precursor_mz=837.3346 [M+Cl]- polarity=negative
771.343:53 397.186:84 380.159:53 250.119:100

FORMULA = C40H50N8O10
CLASS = Organic acids and derivatives > Carboxylic acids and derivatives > Amino acids, peptides, and analogues
SMILES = C(Cc1ccccc1)(NC(=O)C(C)NC(=O)C(N)Cc1ccc(O)cc1)C(=O)NCC(=O)NC(Cc1ccc(O)cc1)C(=O)N1CCCC1C(=O)NC(CO)C(N)=O
NAME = Dermorphin
REPORTED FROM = Agalychnis callidryas
INSTRUMENT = Orbitrap ID-X
COLLISION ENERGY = 30% (normalized)
